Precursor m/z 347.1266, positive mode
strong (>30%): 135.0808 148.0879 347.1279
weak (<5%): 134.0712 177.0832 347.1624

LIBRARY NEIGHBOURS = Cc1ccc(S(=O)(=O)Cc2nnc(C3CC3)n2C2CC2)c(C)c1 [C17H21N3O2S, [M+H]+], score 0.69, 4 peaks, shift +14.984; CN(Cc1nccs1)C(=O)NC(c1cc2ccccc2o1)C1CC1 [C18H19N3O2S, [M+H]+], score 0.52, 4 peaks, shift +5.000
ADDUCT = [M+H]+
CANDIDATE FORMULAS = C16H27O2PS2 (+0.9 ppm), C17H19ClN4O2 (-1.0 ppm), C15H15FN6O3 (+1.0 ppm), C20H20F2OS (-2.8 ppm); 84 CHNOPSFCl formulas within 10 ppm
FORMULA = C17H19ClN4O2
SMILES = C(C(=O)NCCOc1cccc(Cl)c1)N1CCc2cncnc2C1
INSTRUMENT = Bruker timsTOF Pro 2
COLLISION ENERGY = 20 eV
CCS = 170.7
